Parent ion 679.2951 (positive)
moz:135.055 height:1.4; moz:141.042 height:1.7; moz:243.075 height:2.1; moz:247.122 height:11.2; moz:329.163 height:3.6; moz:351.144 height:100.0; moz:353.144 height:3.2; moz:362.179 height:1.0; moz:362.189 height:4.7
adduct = [2M+Na]+
formula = C17H20N4O3
smiles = Cc1cccc(NC(=O)CN(C)C(=O)c2noc3c2CCCC3)n1
instrument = Bruker timsTOF Pro 2
collision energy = stepped 20/40/60 eV
ccs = 258.0
